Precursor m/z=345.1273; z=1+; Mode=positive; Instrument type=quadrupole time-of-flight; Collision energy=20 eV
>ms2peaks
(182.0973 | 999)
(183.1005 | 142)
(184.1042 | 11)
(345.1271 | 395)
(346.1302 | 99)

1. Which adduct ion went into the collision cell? [M+H]+
2. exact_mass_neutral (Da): 344.1195
3. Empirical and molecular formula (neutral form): C18H20N2O3S
4. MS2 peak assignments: 182.0973 C13H12N+
5. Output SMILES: O=C(CNc1ccccc1-c1ccccc1)NC1CCS(=O)(=O)C1
